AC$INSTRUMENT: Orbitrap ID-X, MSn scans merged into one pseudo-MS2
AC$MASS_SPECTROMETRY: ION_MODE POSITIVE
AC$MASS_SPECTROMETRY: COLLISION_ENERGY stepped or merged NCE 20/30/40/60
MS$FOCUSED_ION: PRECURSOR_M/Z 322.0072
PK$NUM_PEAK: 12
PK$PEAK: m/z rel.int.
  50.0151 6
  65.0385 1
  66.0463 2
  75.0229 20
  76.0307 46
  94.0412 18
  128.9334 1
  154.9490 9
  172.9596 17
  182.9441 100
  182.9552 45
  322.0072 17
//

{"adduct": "[M+H]+", "fragments": "182.9441 C7H4BrO+, 76.0307 C6H4+, 75.0229 C6H3+", "formula": "C14H12BrNO3", "rdbe": "9", "name": "1,6-dimethyl-2-oxo-1,2-dihydro-4-pyridinyl 2-bromobenzoate", "smiles": "c1cccc(Br)c1C(=O)Oc1cc(C)n(C)c(=O)c1"}
